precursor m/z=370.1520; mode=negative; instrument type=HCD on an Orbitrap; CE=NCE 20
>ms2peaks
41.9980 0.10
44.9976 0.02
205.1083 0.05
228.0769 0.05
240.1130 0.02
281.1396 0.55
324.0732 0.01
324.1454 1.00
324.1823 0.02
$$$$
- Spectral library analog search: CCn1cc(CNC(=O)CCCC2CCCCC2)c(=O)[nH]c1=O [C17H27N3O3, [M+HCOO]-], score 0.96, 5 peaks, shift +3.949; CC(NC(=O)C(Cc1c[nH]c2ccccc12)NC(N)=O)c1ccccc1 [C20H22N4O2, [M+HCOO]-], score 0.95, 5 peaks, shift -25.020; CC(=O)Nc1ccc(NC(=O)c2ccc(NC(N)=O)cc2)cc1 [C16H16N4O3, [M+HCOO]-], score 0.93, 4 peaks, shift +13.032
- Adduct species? [M+HCOO]-
- What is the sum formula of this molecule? C17H19N5O2
- Diagnostic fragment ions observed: 41.9980 = cyanate
- Propose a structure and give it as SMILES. CC1=C(C(=O)Nc2ccccc2)C(c2cn(C)nc2C)NC(=O)N1
